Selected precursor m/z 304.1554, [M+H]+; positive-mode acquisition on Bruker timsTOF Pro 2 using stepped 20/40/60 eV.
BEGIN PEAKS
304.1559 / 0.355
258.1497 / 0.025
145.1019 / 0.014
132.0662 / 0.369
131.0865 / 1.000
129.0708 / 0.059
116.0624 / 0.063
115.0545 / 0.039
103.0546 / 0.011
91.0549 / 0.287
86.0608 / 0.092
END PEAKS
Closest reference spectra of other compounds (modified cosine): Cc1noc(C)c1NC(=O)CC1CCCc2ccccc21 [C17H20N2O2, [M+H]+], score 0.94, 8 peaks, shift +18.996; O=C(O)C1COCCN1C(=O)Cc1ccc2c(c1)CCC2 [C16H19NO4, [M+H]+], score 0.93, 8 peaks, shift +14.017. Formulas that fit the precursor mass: C14H22FNO5 (-0.3 ppm), C10H18F5N5 (-0.4 ppm), C17H21NO4 (+3.5 ppm), C12H19F2N5O2 (-8.4 ppm); 23 CHNOPSFCl formulas within 10 ppm. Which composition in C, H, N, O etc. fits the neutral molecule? C17H21NO4. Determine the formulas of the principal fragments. 132.0662 C5H10NO3+; 131.0865 C10H11+; 129.0708 C10H9+; 116.0624 C9H8+; 115.0545 C9H7+; 91.0549 C7H7+; 86.0608 C4H8NO+. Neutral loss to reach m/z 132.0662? C12H12O. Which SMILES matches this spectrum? O=C(O)C1CN(C(=O)CC2CCCc3ccccc32)CCO1.
